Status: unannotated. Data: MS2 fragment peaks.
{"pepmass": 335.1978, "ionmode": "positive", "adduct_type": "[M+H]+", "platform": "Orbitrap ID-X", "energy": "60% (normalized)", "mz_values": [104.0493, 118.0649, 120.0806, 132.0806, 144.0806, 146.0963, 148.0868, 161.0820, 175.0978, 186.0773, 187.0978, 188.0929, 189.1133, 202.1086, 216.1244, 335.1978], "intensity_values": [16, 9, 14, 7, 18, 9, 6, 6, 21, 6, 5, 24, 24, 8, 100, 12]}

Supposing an [M+H]+ ion, M works out to 335.1978 - 1.0073 = 334.1905 Da.
The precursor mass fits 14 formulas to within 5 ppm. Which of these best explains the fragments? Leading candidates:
C19H22N6 -0.2 ppm, 100%
C16H23FN6O -3.6 ppm, 100%
C18H26N2O4 +3.8 ppm, 27%
Rather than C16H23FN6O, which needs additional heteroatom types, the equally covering C19H22N6 is selected (-0.2 ppm, RDBE 12).
Taking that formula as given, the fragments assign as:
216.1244 C11H14N5+, loss of C8H9N
202.1086 C10H12N5+, loss of C9H11N
188.0929 C9H10N5+, loss of C10H13N
175.0978 C9H11N4+, loss of C10H12N2
146.0963 C10H12N+, loss of C9H11N5
144.0806 C10H10N+, loss of C9H13N5
120.0806 C8H10N+, loss of C11H13N5
118.0649 C8H8N+, loss of C11H15N5
104.0493 C7H6N+, loss of C12H17N5
The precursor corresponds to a C19H22N6 species with structure c1ccc(N2CCN(c3c4c(nc5ncnn35)CCCC4)CC2)cc1.
